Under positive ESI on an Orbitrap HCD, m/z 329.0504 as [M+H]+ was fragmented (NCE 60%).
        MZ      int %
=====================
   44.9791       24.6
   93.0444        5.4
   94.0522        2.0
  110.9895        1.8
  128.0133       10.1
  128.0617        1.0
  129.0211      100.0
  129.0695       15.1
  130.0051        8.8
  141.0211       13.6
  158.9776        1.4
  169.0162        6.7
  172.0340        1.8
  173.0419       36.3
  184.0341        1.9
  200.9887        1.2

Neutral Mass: 328.0437
Precursor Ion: C17H14ClN2OS+
Fragments: 173.0419 C11H9S+, 141.0211 C6H6ClN2+, 129.0695 C10H9+, 129.0211 C5H6ClN2+, 44.9791 CHS+
Formula: C17H13ClN2OS
Rdbe: 12
Groups: amide, thioether, benzene ring, pyridine, aryl chloride
Smiles: O=C(CSc1ccc2ccccc2c1)Nc1ccc(Cl)cn1
